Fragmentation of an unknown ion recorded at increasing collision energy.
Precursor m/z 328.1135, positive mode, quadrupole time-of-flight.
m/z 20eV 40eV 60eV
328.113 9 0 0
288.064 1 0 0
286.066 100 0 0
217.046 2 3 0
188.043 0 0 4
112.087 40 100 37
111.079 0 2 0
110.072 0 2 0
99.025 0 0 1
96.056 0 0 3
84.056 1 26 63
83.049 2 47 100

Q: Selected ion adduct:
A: [M+H]+
Q: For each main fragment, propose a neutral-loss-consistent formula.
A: 286.066 C11H13FN3O3S+; 112.087 C5H10N3+; 84.056 C3H6N3+
Q: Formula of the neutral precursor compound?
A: C14H18FN3O3S
Q: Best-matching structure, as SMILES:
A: S(=O)(=O)(Nc1ccnn1CC)c1cc(F)ccc1OC(C)C
